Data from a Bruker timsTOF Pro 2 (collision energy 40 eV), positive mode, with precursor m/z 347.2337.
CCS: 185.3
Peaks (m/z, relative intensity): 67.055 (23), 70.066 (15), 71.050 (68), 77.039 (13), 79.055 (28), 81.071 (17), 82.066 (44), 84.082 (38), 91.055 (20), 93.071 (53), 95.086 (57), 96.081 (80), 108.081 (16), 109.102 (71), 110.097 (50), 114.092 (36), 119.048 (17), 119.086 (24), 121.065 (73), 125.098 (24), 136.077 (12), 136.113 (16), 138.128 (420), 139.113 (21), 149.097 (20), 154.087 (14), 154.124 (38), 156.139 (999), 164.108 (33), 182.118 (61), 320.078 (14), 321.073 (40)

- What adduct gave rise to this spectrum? [M+H]+
- Identify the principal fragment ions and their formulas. 182.118 C10H16NO2+, 156.139 C9H18NO+, 138.128 C9H16N+, 121.065 C8H9O+, 109.102 C8H13+, 96.081 C6H10N+, 95.086 C7H11+, 71.050 C4H7O+
- Class-specific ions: 84.082 = tetrahydropyridinium (piperidine type)
- Molecular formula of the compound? C20H30N2O3
- Annotated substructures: urea; benzene ring; piperidine
- Assigned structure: CCOc1cccc(CCNC(=O)N2CCC(C3CCCO3)CC2)c1
- Name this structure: N-[2-(3-ethoxyphenyl)ethyl]-4-(oxolan-2-yl)piperidine-1-carboxamide
